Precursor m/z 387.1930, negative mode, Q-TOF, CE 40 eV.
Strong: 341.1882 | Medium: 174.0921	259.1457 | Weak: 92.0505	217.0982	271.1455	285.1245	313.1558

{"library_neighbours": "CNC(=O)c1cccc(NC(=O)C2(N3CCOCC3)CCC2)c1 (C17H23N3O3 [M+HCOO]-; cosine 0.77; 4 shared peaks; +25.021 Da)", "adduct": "[M+HCOO]-", "formula": "C20H26N2O3", "precursor_ion": "C21H27N2O5-", "fragments": "341.1882 C20H25N2O3-, 259.1457 C15H19N2O2-, 174.0921 C11H12NO-", "neutral_losses": "CH2O2 (formic acid from the adduct) to 341.1882", "smiles": "c1cc(NC(=O)C2CC2C)cc(C(=O)NC2(C)CCOC2C2CC2)c1", "name": "N-(2-cyclopropyl-3-methyloxolan-3-yl)-3-(2-methylcyclopropaneamido)benzamide"}
